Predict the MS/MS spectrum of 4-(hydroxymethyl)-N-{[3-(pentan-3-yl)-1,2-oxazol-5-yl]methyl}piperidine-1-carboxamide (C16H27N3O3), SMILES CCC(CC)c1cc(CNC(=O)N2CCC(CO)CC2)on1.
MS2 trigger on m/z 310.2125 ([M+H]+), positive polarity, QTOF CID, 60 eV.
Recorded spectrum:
m/z 79.0546=100 81.0704=89 98.0972=55 116.1073=47 77.0385=39 82.0293=37 69.0704=35 82.0655=19
CCS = 182.3
